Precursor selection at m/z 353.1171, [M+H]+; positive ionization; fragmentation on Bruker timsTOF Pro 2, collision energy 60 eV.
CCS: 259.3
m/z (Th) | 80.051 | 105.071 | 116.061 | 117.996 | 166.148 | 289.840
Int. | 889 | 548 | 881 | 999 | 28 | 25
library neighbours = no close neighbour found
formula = C16H20N2O5S
fragments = 117.996 C3H4NO2S+; 116.061 C9H8+; 105.071 C8H9+; 80.051 C5H6N+
groups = carboxylic acid; sulfonamide; benzene ring
name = 3-(3,5-dimethyl-1,2-oxazole-4-sulfonamido)-2-[(4-methylphenyl)methyl]propanoic acid
smiles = Cc1ccc(CC(CNS(=O)(=O)c2c(C)noc2C)C(=O)O)cc1
